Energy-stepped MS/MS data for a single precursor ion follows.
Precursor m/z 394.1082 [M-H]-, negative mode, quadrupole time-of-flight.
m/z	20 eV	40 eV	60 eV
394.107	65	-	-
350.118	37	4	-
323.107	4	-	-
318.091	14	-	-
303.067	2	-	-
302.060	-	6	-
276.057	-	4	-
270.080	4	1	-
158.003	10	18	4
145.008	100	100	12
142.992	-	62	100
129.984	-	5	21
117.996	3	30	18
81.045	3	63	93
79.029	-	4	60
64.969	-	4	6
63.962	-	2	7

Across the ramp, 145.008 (C4H5N2O2S-) is the base peak at the low end and 142.992 (C4H3N2O2S-) at the high end.
Q: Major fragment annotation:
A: 350.118 C16H20N3O4S-, 318.091 C15H16N3O3S-, 158.003 C4H4N3O2S-, 145.008 C4H5N2O2S-, 142.992 C4H3N2O2S-, 129.984 C3H2N2O2S-, 117.996 C3H4NO2S-, 81.045 C4H5N2-
Q: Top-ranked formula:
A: C17H21N3O6S
Q: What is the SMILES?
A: COc1ccc(C2CCCN2S(=O)(=O)c2cnn(CC(=O)O)c2)c(OC)c1
Q: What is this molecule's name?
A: 2-(4-{[2-(2,4-dimethoxyphenyl)pyrrolidin-1-yl]sulfonyl}-1H-pyrazol-1-yl)acetic acid
